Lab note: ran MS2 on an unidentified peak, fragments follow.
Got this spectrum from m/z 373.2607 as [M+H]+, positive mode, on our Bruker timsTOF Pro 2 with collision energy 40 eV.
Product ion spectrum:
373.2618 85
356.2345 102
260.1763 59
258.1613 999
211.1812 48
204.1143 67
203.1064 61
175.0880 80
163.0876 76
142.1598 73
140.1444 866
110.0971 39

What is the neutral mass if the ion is [M+H]+? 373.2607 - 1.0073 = 372.2534 Da.
Mass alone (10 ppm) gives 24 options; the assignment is C21H32N4O2, error +2.4 ppm, RDBE 8.
Product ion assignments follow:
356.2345 C21H30N3O2+, loss of ammonia (H3N)
260.1763 C15H22N3O+, loss of C6H11NO
258.1613 C15H20N3O+, loss of C6H13NO
211.1812 C12H23N2O+, loss of C9H10N2O
204.1143 C11H14N3O+, loss of C10H19NO
175.0880 C10H11N2O+, loss of C11H22N2O
163.0876 C9H11N2O+, loss of C12H22N2O
142.1598 C9H20N+, loss of C12H13N3O2
140.1444 C9H18N+, loss of C12H15N3O2
Substructures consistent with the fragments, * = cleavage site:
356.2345 *C(=O)c1ccc(N2CCN(C3CCCN(CC(C)(C)C)C3=O)CC2)cc1
260.1763 *CCCC(*)N1CCN(c2ccc(C(N)=O)cc2)CC1
204.1143 *N1CCN(c2ccc(C(N)=O)cc2)CC1
Best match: CC(C)(C)CN1CCCC(N2CCN(c3ccc(C(N)=O)cc3)CC2)C1=O [C21H32N4O2]
